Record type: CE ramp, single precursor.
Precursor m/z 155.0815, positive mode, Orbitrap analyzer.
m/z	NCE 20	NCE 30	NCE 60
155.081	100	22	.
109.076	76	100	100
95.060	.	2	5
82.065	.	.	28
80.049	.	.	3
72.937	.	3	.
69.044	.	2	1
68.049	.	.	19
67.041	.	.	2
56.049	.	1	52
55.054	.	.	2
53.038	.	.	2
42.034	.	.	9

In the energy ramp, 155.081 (C7H11N2O2+) starts as the base peak and 109.076 (C6H9N2+) ends as it.
1. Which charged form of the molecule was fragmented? [M+H]+
2. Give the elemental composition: C7H10N2O2
3. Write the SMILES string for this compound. Cc1c(CC(=O)O)cnn1C
